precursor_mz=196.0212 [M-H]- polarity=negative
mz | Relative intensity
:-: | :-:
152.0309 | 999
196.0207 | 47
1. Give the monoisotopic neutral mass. 197.0288
2. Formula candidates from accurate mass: C9H5F2NO2 (-1.8 ppm), C4H6ClF2N5 (+2.5 ppm), C6H12ClNO2S (+3.8 ppm), C12H4FNO (+4.0 ppm); 5 CHNOPSFCl formulas within 5 ppm
3. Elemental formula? C9H5F2NO2
4. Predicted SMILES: O=C(O)c1cc2c(F)ccc(F)c2[nH]1
5. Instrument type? Orbitrap ID-X
6. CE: 20% (normalized)
